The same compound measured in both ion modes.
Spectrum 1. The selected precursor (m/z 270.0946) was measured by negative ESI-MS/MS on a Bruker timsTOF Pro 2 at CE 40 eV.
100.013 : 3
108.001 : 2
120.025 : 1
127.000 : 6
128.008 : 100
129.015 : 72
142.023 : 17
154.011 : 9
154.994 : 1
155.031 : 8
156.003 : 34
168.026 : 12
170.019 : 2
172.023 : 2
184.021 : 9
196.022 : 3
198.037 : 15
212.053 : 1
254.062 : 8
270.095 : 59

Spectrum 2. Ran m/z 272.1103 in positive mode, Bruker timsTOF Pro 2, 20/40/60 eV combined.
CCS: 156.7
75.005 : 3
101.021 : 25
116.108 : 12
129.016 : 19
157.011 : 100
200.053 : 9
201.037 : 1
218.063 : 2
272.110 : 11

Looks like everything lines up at 271.1019 from 270.0946 as [M-H]-; 271.1030 from 272.1103 as [M+H]+ neutral.
Chemical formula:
C13H15F2NO3
Which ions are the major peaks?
from the [M+H]+ precursor, 200.053 C9H8F2NO2+, 157.011 C7H3F2O2+, 129.016 C6H3F2O+, 116.108 C6H14NO+, 101.021 C5H3F2+
Connectivity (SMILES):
CC1CCOCCN1C(=O)c1cc(F)c(O)c(F)c1
